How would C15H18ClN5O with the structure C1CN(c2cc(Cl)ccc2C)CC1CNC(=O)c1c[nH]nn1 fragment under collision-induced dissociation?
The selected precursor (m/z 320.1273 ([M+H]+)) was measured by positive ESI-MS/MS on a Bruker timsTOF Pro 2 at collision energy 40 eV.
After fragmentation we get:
96.020:17[C3H2N3O+] 117.059:19[C8H7N+] 144.082:10[C10H10N+] 145.089:10[C10H11N+] 152.028:21[C8H7ClN+] 154.043:85[C8H9ClN+] 166.043:15[C9H9ClN+] 180.058:22[C10H11ClN+] 194.074:19[C11H13ClN+] 206.074:100[C12H13ClN+] 208.090:73[C12H15ClN+] 251.095:11[C13H16ClN2O+]
Collision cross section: 175.3
